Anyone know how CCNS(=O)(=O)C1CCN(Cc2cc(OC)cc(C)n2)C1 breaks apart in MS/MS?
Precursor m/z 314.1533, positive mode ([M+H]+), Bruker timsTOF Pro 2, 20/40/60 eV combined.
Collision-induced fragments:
**abundant (> 30 %)** 314.155
**less abundant (5–30 %)** 124.077, 136.076, 137.084, 165.103, 205.135
**low abundance (≤ 5 %)** 82.066, 109.065
CCS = 168.1
